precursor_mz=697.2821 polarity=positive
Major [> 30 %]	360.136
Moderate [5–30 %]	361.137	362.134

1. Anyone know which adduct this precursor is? [2M+Na]+
2. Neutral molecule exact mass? 337.1460
3. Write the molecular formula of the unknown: C16H23N3O3S
4. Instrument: Bruker timsTOF Pro 2
5. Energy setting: 40 eV
6. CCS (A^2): 245.9
